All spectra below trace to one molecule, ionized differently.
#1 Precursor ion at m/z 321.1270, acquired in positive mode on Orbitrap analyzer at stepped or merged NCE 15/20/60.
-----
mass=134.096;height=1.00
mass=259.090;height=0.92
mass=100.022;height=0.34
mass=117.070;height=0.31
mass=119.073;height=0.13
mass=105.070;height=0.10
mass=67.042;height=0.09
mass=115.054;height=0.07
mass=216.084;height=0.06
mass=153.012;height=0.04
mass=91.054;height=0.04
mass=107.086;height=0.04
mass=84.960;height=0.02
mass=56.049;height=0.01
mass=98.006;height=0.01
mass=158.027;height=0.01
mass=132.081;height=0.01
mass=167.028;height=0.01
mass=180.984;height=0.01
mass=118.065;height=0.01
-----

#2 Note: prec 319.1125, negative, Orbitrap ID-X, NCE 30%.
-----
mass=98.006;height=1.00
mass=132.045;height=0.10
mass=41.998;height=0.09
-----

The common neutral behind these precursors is 320.1197 from 321.1270 as [M+H]+, 320.1198 from 319.1125 as [M-H]-.
Molecular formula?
C16H20N2O3S
Main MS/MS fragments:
from the [M-H]- precursor, 41.998 CNO-
Proposed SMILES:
N(C(=O)NCC(OCCO)c1ccc(C)cc1)c1cccs1
